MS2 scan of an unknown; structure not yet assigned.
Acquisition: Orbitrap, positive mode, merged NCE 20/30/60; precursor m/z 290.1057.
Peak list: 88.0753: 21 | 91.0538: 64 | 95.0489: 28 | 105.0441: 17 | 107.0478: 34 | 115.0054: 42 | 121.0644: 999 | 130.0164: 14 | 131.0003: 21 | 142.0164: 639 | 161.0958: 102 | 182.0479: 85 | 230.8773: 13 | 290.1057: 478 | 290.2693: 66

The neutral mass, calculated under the [M+H-H2O]+ assumption, is 290.1057 + 17.0033 = 307.1090 Da.
Taking C15H18ClN3O2 from the 20 candidates at 5 ppm (+0.8 ppm error, RDBE 8).
Reading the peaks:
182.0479 C8H9ClN3+, loss of C7H8O
161.0958 C11H13O+, loss of C4H4ClN3
142.0164 C5H5ClN3+, loss of C10H12O
121.0644 C8H9O+, loss of C7H8ClN3; methoxybenzyl
115.0054 C4H4ClN2+, loss of C11H13NO
107.0478 C5H5N3+, loss of C10H12ClO
91.0538 C7H7+, loss of C8H10ClN3O; benzyl/tropylium
Substructures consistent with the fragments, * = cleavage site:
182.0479 *CC(*)(C)CNc1ncc(Cl)cn1
161.0958 *CC(*)(C)Cc1ccc(OC)cc1
142.0164 *CNc1ncc(Cl)cn1
121.0644 *Cc1ccc(OC)cc1
Candidate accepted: COc1ccc(CC(C)(O)CNc2ncc(Cl)cn2)cc1, C15H18ClN3O2.
